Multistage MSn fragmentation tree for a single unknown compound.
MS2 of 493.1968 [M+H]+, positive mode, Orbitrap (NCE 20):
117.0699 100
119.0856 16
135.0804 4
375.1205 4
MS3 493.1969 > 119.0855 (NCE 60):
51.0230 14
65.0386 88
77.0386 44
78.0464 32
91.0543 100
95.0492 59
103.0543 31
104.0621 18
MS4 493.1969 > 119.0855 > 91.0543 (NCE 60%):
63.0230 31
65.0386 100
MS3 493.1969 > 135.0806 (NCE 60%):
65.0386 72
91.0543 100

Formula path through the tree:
C27H29N2O7+ -(C18H18N2O7)-> C9H11+ -(C2H4)-> C7H7+
C27H29N2O7+ -(C18H18N2O6)-> C9H11O+
Formula: C27H28N2O7
Class: Organoheterocyclic compounds > Pyridines and derivatives > Hydropyridines
Smiles: COCCOC(=O)C1=C(C)NC(C)=C(C(=O)OCC=Cc2ccccc2)C1c1cccc([N+](=O)[O-])c1
Name: cilnidipine
